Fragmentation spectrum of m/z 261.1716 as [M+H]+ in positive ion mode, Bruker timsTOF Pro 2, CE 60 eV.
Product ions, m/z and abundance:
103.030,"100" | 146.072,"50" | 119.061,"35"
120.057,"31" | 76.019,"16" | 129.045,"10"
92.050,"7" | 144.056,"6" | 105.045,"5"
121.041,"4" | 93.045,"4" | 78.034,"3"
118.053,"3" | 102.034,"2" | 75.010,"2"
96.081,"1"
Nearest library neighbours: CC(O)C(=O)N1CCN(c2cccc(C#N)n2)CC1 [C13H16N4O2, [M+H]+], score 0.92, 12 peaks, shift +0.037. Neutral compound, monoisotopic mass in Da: 260.1637. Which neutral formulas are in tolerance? C11H21FN4O2 (-2.0 ppm), C14H20N4O (+2.4 ppm), C12H25N2O2P (-4.0 ppm), C13H24O5 (+7.5 ppm), C7H17FN10 (+8.3 ppm); 8 CHNOPSFCl formulas within 10 ppm. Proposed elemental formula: C14H20N4O. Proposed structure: N#Cc1ccc(NCCN2CCC(CO)CC2)nc1.
